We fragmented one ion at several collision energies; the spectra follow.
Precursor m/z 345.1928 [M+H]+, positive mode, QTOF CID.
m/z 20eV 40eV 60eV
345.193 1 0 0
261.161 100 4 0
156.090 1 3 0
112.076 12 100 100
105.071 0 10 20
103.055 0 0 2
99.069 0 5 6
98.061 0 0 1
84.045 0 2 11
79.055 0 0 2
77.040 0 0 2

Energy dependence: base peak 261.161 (C15H21N2O2+) at low CE -> 112.076 (C6H10NO+) at high CE.
1. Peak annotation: 261.161 C15H21N2O2+, 112.076 C6H10NO+, 105.071 C8H9+, 84.045 C4H6NO+
2. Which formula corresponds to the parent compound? C18H24N4O3
3. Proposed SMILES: Cc1noc(C2C(C)OCCN2CC(=O)NCc2ccccc2C)n1
4. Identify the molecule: 2-[(2R,3S)-2-methyl-3-(3-methyl-1,2,4-oxadiazol-5-yl)morpholin-4-yl]-N-[(2-methylphenyl)methyl]acetamide
